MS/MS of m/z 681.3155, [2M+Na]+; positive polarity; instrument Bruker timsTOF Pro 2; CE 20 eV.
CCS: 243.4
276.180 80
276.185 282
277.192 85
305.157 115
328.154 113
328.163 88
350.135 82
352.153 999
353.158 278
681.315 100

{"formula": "C19H23NO4", "fragments": "352.153 C19H23NNaO4+; 328.154 C19H22NO4+"}
